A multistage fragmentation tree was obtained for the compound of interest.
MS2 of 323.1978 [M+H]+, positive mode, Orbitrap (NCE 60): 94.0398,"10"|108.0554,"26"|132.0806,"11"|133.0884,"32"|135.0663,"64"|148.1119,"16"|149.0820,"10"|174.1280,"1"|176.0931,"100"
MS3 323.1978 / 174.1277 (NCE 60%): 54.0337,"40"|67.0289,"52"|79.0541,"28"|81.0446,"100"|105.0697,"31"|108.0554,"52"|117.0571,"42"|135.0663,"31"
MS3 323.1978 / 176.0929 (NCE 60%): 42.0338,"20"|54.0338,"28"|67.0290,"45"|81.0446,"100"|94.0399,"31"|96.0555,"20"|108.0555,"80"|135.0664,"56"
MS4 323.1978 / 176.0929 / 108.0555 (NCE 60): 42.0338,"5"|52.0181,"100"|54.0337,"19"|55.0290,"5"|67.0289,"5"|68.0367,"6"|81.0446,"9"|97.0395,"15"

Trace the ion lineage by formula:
C18H23N6+, minus C6H7N5 gives C12H16N+
C18H23N6+, minus C10H13N gives C8H10N5+
Formula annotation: C18H22N6
Structure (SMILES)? Cc1cccc(N2CCN(c3nccn4c(C)nnc34)CC2)c1C
